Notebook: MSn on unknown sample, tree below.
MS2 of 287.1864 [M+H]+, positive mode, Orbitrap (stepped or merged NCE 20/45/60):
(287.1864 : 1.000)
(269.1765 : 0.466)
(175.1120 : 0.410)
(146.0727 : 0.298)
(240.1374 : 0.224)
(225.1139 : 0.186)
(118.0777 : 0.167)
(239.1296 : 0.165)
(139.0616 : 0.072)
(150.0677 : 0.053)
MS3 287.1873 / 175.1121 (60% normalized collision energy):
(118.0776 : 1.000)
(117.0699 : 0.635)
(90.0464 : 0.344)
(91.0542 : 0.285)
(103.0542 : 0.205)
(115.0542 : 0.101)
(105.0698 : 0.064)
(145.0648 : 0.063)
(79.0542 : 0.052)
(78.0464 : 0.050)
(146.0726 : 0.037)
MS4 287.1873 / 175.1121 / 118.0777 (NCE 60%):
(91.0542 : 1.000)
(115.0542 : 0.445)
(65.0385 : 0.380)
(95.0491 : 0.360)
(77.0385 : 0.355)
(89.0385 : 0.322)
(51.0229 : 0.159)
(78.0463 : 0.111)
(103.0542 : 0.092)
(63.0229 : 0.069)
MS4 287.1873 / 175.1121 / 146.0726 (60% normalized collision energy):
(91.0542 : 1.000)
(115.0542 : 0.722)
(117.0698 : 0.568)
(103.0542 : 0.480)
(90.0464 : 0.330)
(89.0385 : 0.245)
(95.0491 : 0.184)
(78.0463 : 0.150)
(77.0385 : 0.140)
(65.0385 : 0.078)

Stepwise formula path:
C16H23N4O+, minus C4H8N4 gives C12H15O+, minus C3H5O gives C9H10+
C16H23N4O+, minus C4H8N4 gives C12H15O+, minus C2H5 gives C10H10O+
formula: C16H22N4O
smiles: CCC(C)(C)c1ccc(C(=O)Nc2nc(C)n(C)n2)cc1
